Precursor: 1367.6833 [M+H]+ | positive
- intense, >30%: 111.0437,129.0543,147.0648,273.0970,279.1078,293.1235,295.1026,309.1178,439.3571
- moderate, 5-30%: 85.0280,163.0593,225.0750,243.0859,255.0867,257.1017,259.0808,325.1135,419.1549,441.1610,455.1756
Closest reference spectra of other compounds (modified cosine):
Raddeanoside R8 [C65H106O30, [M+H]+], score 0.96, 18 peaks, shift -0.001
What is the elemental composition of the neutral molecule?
C65H106O30
Annotated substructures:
ester, alcohol, glycoside
Annotation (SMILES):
CC1OC(OC2C(CO)OC(OCC3OC(OC(=O)C45CCC(C)(C)CC4C4=CCC6C7(C)CCC(OC8OCC(OC9OC(CO)C(O)C(O)C9O)C(O)C8OC8OC(C)C(O)C(O)C8O)C(C)(C)C7CCC6(C)C4(C)CC5)C(O)C(O)C3O)C(O)C2O)C(O)C(O)C1O
What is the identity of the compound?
Hederacolchiside E
Primary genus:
Hedera
Instrument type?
Orbitrap ID-X
Energy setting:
NCE 15%
